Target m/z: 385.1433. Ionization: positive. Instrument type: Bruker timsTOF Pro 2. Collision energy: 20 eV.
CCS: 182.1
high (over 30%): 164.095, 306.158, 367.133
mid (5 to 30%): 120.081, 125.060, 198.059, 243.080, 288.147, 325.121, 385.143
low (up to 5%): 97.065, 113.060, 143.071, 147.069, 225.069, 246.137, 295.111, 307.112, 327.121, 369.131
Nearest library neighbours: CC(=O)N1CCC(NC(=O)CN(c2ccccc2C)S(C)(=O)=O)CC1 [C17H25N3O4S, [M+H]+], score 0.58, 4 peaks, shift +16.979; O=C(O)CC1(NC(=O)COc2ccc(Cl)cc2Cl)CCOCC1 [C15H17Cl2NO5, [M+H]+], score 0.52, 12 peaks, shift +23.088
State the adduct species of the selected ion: [M+H]+
exact_mass_neutral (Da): 384.1355
Candidate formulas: C17H24N2O6S (+1.3 ppm), C12H22ClF5N4O2 (+2.3 ppm), C14H22F2N2O8 (+4.2 ppm); 128 CHNOPSFCl formulas within 10 ppm
From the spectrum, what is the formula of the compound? C17H24N2O6S
Main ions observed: 367.133 C17H23N2O5S+, 325.121 C15H21N2O4S+, 306.158 C16H22N2O4+, 164.095 C9H12N2O+, 120.081 C8H10N+
Candidate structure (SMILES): Cc1ccccc1N(CC(=O)NC1(CC(=O)O)CCOCC1)S(C)(=O)=O
